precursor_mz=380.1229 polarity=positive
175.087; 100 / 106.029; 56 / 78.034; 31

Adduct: [M+H]+
Formula: C18H16F3N3O3
Fragments: 175.087 C10H11N2O+; 106.029 C6H4NO+
Smiles: FC(F)(F)Oc1ccc(NC(=O)C2CCCN2C(=O)c2ccccn2)cc1
Instrument: Bruker timsTOF Pro 2
Collision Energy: 40 eV
Ccs: 189.5
